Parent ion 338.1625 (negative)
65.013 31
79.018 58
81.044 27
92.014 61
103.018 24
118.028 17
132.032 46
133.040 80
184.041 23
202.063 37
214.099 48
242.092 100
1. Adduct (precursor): [M-H]-
2. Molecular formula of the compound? C18H21N5O2
3. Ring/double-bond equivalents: 11
4. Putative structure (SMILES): Cn1ccnc1CC1CCCN(C(=O)c2cc(-c3ccco3)[nH]n2)C1
5. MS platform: Bruker timsTOF Pro 2
6. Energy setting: 60 eV
7. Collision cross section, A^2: 193.1
